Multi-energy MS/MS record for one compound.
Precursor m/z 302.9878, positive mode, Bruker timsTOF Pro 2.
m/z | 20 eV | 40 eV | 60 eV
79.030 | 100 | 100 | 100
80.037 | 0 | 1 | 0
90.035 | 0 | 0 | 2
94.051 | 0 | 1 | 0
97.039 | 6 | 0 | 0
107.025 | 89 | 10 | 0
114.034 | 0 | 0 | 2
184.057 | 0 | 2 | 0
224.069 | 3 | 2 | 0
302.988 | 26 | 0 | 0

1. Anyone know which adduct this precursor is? [M+H]+
2. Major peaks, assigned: 79.030 C4H3N2+
3. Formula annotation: C12H7BrN4O
4. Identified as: 2-[3-(2-bromophenyl)-1,2,4-oxadiazol-5-yl]pyrazine
5. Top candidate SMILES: Brc1ccccc1-c1noc(-c2cnccn2)n1
